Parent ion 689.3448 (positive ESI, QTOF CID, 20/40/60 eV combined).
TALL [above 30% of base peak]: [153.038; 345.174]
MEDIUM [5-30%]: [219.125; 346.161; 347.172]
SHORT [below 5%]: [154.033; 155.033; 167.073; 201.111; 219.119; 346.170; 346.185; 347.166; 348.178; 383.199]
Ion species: [2M+H]+. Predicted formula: C18H24N4OS. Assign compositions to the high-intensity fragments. 345.174 C18H25N4OS+, 219.125 C11H15N4O+, 153.038 C8H9OS+. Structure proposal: CCc1sc(C(=O)N2CCC(Nc3ccc(C)nn3)CC2)cc1C.
